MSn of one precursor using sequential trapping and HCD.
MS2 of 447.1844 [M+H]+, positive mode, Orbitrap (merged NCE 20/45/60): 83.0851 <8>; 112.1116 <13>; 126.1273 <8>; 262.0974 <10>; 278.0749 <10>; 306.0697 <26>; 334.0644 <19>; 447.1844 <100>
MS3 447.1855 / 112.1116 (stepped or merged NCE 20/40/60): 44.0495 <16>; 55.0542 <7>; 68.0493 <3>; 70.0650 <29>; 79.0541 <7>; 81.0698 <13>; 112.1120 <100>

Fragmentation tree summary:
C25H27N4O2S+, minus C18H13N3O2S gives C7H14N+
Q: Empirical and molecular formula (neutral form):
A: C25H26N4O2S
Q: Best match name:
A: N-cyclohexyl-N-methyl-2-({3-oxo-2-phenyl-2H,3H-imidazo[1,2-c]quinazolin-5-yl}sulfanyl)acetamide
Q: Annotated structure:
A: c1ccc2c(c1)N=C(SCC(=O)N(C)C1CCCCC1)N1C(=O)C(c3ccccc3)N=C21
